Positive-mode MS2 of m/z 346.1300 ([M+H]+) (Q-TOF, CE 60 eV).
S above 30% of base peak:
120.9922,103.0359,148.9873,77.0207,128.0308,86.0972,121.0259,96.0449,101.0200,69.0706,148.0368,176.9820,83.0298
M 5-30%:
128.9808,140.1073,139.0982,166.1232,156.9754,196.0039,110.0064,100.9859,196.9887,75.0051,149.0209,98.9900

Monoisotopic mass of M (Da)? 345.1222. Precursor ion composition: C13H23F3NO4S+. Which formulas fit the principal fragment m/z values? 103.0359 C5H5F2+; 86.0972 C5H12N+; 77.0207 C3H3F2+. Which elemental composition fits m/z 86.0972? C5H12N+. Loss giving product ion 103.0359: C8H18FNO4S. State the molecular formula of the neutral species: C13H22F3NO4S. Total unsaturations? 2. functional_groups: amide, trifluoromethyl. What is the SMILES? C(F)(F)(F)C1CS(=O)(=O)CC1C(=O)NC(COCC)C(C)C.
